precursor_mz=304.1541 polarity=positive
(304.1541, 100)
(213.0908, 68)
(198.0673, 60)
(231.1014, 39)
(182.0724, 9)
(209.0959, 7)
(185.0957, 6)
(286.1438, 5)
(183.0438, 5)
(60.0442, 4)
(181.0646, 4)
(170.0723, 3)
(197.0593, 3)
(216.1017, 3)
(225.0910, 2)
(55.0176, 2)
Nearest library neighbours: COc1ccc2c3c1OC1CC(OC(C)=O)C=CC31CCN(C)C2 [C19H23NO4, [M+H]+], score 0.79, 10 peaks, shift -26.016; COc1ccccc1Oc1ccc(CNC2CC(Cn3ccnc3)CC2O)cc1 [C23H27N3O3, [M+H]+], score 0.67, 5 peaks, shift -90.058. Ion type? [M+H]+. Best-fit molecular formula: C17H21NO4. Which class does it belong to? Alkaloids and derivatives > Amaryllidaceae alkaloids. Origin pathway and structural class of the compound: Alkaloids / Tyrosine alkaloids. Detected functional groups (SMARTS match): alcohol, methoxy, benzene ring. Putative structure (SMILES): COc1ccc2c3c1OC1CC(O)C=CC31CC[N+](C)([O-])C2. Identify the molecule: Galanthamine N-Oxide. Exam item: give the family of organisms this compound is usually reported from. Amaryllidaceae. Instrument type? Orbitrap ID-X. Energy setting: NCE 20/30/60 merged.
